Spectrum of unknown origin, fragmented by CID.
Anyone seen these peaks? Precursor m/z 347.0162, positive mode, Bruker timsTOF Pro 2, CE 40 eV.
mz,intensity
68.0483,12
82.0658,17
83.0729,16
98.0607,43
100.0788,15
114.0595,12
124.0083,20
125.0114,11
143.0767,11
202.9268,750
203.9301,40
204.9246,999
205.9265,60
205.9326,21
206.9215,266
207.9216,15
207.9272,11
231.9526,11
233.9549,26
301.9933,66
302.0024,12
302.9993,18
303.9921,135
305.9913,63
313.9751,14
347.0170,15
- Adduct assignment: [M+H]+
- Monoisotopic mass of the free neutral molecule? 346.0084
- The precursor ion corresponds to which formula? C13H17BrClN2O2+
- Exercise: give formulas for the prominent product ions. 301.9933 C12H14BrClNO+; 202.9268 C7H5BrCl+; 98.0607 C5H8NO+
- What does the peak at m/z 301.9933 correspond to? C12H14BrClNO+
- Losses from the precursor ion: CH3NO (formamide (or NH3 + CO)) to 301.9933
- Assigned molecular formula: C13H16BrClN2O2
- Calculate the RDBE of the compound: 6
- Identify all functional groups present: amide; alcohol; tertiary amine; benzene ring; piperidine; aryl chloride; aryl bromide
- Give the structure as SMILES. C1CCC(O)(C(N)=O)CN1Cc1cc(Br)ccc1Cl
